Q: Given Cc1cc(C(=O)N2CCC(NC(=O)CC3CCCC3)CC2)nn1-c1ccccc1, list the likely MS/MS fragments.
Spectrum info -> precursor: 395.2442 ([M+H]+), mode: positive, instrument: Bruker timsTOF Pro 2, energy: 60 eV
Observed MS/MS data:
> 30 %	185.072 [C11H9N2O+]
5–30 %	142.053 [C9H6N2+]	116.050	130.066
≤ 5 %	89.039	156.069 [C10H8N2+]	157.076 [C10H9N2+]
Ion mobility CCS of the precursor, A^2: 201.8
